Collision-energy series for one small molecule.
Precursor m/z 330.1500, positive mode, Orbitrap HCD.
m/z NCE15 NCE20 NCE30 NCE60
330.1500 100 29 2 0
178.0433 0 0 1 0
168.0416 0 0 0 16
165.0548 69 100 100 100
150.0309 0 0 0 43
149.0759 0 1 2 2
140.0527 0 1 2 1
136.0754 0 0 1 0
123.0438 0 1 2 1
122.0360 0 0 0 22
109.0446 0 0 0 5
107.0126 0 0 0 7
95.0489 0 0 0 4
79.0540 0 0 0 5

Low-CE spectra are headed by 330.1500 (C19H21FNO3+); high-CE spectra are headed by 165.0548 (C9H9O3+).
1. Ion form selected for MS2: [M+H]+
2. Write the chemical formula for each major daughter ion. 165.0548 C9H9O3+; 150.0309 C8H6O3+; 122.0360 C7H6O2+
3. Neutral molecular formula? C19H20FNO3
4. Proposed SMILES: COc1cccc(OC)c1C(=O)N1CCC(c2cccc(F)c2)C1
